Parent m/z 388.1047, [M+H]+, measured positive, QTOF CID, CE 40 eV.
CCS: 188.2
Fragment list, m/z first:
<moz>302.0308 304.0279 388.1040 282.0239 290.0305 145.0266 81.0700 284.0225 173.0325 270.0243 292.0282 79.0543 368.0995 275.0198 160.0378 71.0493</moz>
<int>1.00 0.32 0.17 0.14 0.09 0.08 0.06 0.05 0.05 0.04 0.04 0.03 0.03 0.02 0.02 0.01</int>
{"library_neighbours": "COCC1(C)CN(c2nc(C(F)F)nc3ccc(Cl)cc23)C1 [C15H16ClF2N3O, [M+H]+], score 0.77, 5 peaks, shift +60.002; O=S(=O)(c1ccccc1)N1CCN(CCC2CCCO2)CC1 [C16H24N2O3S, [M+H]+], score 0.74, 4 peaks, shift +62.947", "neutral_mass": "387.0961", "candidate_formulas": "C15H16F3N5O2S (-0.7 ppm), C17H17ClF3N3O2 (+3.3 ppm), C10H11F6N9O (-4.3 ppm), C15H19FN3O6P (-5.5 ppm); 148 CHNOPSFCl formulas within 10 ppm", "formula": "C17H17ClF3N3O2", "fragments": "302.0308 C12H8ClF3N3O+, 290.0305 C11H8ClF3N3O+, 282.0239 C12H7ClF2N3O+, 270.0243 C11H7ClF2N3O+, 145.0266 C7H4F3+, 81.0700 C6H9+", "groups": "benzene ring, trifluoromethyl, aryl chloride", "smiles": "O=c1c(Cl)c(NCCC2CCCO2)cnn1-c1cccc(C(F)(F)F)c1"}
